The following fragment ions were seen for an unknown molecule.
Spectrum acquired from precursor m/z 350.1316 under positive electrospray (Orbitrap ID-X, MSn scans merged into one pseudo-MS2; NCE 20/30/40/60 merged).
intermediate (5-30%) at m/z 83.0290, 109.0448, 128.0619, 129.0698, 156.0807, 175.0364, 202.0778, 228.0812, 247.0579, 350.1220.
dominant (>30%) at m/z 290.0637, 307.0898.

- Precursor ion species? [M+H]+
- What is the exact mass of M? 349.1249
- Parent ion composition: C20H20N3OS+
- Suggest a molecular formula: C20H19N3OS
- Unsaturation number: 13
- Please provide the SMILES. CN1CCc2c(sc3c2C(=O)NC(c2ccc4ccccc4c2)N3)C1
